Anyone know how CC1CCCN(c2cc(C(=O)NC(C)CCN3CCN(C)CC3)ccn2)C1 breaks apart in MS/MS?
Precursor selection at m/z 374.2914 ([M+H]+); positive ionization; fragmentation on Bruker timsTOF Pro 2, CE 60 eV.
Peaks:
70.0653	36	C4H8N+
94.0659	86	C6H8N+
98.0967	165	C6H12N+
107.0606	81	C6H7N2+
133.0764	50	C8H9N2+
147.0918	43	C9H11N2+
148.1127	738
158.0968	50	C11H12N+
160.0999	39	C10H12N2+
175.1238	999	C11H15N2+
203.1185	416	C12H15N2O+
274.1922	35	C16H24N3O+
CCS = 202.6
